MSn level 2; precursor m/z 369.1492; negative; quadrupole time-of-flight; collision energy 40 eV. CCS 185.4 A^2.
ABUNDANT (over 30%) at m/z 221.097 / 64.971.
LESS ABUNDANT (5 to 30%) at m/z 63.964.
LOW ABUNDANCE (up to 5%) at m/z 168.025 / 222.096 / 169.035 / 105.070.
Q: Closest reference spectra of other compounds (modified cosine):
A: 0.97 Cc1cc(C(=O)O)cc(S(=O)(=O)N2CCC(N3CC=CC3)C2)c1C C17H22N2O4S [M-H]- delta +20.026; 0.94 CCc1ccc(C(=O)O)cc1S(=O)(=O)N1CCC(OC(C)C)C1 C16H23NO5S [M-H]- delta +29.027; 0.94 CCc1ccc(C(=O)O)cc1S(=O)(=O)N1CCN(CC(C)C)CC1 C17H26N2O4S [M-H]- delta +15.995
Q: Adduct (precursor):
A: [M-H]-
Q: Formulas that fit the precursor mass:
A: C17H26N2O5S (+0.6 ppm), C12H24ClF5N4O (+1.6 ppm), C19H23N4O2P (+1.7 ppm), C12H27ClN6O3S (+2.9 ppm), C22H23FO4 (-4.2 ppm); 84 CHNOPSFCl formulas within 10 ppm
Q: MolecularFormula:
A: C17H26N2O5S
Q: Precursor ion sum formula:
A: C17H25N2O5S-
Q: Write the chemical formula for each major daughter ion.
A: 168.025 C8H8O2S-, 64.971 HO2S-, 63.964 O2S-
Q: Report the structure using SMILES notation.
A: COC1CC(CN(C)S(=O)(=O)c2cc(C(=O)O)c(C)cc2C)N(C)C1
